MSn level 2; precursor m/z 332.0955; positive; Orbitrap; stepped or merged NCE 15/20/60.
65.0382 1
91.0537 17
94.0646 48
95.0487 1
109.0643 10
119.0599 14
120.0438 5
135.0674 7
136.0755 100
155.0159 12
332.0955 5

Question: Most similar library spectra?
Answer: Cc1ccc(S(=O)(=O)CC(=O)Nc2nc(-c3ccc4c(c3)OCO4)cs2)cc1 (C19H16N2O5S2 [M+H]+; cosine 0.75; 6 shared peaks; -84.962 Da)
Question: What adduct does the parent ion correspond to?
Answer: [M+H]+
Question: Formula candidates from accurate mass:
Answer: C17H17NO4S (+1.2 ppm), C9H21N3O6S2 (+3.2 ppm), C19H19Cl2N (-3.7 ppm), C10H11F6N5O (+4.4 ppm), C13H16F2N3O3P (-4.6 ppm); 31 CHNOPSFCl formulas within 5 ppm
Question: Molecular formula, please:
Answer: C17H17NO4S
Question: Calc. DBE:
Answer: 10
Question: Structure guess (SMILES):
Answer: CC(=O)Nc1ccc(C(=O)CS(=O)(=O)c2ccc(C)cc2)cc1
